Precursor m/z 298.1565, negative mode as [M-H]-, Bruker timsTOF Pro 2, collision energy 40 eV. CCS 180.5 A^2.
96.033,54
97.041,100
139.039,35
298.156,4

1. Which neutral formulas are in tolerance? C10H21N9S (-1.0 ppm), C17H21N3O2 (+1.3 ppm), C9H25N5O4S (+3.5 ppm); 23 CHNOPSFCl formulas within 10 ppm
2. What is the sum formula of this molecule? C17H21N3O2
3. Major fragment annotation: 139.039 C5H5N3O2-, 97.041 C4H5N2O-, 96.033 C4H4N2O-
4. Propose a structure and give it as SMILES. Cc1[nH]c(=O)[nH]c1C(=O)NC1(c2ccccc2)CCCCC1
